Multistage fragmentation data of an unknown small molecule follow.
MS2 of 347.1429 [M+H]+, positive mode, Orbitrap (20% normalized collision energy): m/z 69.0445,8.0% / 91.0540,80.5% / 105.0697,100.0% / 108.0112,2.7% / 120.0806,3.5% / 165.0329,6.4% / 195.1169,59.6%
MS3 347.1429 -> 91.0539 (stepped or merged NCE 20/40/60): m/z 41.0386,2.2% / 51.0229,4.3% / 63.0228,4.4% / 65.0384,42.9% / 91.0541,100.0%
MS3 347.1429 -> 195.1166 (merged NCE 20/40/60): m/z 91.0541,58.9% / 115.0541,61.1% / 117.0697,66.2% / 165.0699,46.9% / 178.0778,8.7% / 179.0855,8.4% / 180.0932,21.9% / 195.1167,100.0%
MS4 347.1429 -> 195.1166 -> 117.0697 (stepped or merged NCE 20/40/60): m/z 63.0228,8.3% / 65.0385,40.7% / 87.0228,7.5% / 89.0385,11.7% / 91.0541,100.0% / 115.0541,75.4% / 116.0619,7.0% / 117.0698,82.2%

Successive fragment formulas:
C18H23N2O3S+ -(C11H16N2O3S)-> C7H7+
1. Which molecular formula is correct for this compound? C18H22N2O3S
2. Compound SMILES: Cc1ccc(CNC(=O)CN(Cc2ccccc2)S(C)(=O)=O)cc1
3. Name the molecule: 2-[benzyl(methylsulfonyl)amino]-N-(4-methylbenzyl)acetamide
